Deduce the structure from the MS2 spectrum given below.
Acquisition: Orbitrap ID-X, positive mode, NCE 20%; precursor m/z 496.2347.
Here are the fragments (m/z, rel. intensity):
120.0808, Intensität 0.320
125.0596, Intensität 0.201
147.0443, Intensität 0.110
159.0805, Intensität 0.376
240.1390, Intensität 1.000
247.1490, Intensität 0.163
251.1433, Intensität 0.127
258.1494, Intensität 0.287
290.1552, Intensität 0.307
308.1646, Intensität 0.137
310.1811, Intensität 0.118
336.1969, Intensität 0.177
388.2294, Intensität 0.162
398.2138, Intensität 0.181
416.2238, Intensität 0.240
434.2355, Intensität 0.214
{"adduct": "[M+H]+", "fragments": "434.2355 C27H32NO4+, 416.2238 C27H30NO3+, 120.0808 C8H10N+", "formula": "C28H33NO7", "rdbe": "13", "class": "Alkaloids and derivatives > Cytochalasans", "np_class": "Alkaloids; Pseudoalkaloids; Cytochalasan alkaloids", "smiles": "c1(CC2NC(=O)C34OC(=O)OC=CC(C)(O)C(=O)C(C)CC=CC3C3OC3(C)C(C)C24)ccccc1", "reported_from": "Mariannaea elegans, Aspergillus flavipes, Aspergillus clavatus and others"}
